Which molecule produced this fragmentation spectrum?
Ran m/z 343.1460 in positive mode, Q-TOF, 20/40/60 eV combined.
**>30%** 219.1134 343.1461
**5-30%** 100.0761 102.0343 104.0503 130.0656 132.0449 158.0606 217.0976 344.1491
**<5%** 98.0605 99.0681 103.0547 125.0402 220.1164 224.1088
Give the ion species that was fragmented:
[M+H]+
Which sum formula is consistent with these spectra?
C19H19FN2O3
Library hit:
4-[3-(9-fluoro-2,3,4,5-tetrahydro-1,4-benzoxazepin-4-yl)-2-hydroxypropoxy]benzonitrile
Structure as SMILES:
N#Cc1ccc(OCC(O)CN2CCOc3c(F)cccc3C2)cc1
